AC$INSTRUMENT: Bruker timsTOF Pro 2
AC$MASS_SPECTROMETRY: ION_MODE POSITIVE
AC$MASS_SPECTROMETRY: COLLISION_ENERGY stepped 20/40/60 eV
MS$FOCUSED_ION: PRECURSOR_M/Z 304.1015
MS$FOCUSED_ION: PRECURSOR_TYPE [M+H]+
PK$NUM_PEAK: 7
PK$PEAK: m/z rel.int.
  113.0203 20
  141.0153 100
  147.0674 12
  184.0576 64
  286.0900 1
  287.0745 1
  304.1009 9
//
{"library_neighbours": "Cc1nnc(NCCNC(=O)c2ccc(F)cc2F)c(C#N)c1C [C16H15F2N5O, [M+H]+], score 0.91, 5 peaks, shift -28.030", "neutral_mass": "303.0932", "candidate_formulas": "C6H13ClF3N9 (+2.5 ppm), C14H11F2N5O (+3.5 ppm), C9H18FNO9 (-7.7 ppm), C10H20Cl2FN3O2 (+8.5 ppm), C13H19ClFN3S (-9.9 ppm); 44 CHNOPSFCl formulas within 10 ppm", "formula": "C14H11F2N5O", "fragments": "184.0576 C9H8F2NO+; 141.0153 C7H3F2O+; 113.0203 C6H3F2+", "smiles": "N#Cc1nccnc1NCCNC(=O)c1c(F)cccc1F", "name": "N-{2-[(3-cyanopyrazin-2-yl)amino]ethyl}-2,6-difluorobenzamide"}
